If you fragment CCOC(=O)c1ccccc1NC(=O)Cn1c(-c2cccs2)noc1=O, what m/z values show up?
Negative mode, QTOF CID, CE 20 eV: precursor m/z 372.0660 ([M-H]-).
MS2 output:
# tall
146.0247,166.9921,219.0780,247.0730,372.0660
# medium
102.0353,107.9916,162.9969,164.0723,181.0079,238.0443,326.0241
CCS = 180.4
